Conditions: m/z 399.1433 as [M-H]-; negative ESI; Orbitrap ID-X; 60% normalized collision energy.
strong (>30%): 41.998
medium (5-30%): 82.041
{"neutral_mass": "400.1511", "formula": "C21H19F3N4O", "fragments": "82.041 C3H4N3-, 41.998 CNO-", "smiles": "Cc1nc(C(NC(=O)C2CC2c2ccc(C(F)(F)F)cc2)c2ccccc2)n[nH]1"}
